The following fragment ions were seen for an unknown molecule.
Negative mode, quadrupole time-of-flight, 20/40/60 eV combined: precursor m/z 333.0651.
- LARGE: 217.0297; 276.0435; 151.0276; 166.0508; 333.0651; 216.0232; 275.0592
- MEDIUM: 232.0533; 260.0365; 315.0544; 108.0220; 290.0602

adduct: [M-H]-
precursor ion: C16H14ClN2O4-
formula: C16H15ClN2O4
groups: amide; methoxy; benzene ring; aryl chloride
smiles: COc1cccc(C(N)=O)c1OCC(=O)Nc1ccc(Cl)cc1
